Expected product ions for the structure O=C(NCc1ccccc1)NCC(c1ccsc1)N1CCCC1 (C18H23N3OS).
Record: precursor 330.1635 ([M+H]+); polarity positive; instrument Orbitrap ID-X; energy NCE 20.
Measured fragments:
72.0806 5
91.0542 5
126.0371 100
197.1106 19
199.0575 3
216.0842 6
223.0901 4
259.0899 99
330.1633 42
